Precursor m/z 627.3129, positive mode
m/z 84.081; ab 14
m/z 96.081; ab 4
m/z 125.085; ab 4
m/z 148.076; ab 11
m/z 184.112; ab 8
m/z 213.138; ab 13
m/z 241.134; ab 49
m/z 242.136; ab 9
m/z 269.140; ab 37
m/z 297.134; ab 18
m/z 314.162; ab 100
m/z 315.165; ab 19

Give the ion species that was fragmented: [2M+H]+
Determine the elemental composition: C16H19N5O2
Label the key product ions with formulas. 314.162 C16H20N5O2+; 297.134 C16H17N4O2+; 269.140 C15H17N4O+; 96.081 C6H10N+; 84.081 C5H10N+
Structure, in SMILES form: NC(=O)C1(NC(=O)Cn2cc(-c3ccccc3)nn2)CCCC1
Which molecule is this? 1-[2-(4-phenyl-1H-1,2,3-triazol-1-yl)acetamido]cyclopentane-1-carboxamide
Instrument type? Bruker timsTOF Pro 2
Which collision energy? stepped 20/40/60 eV
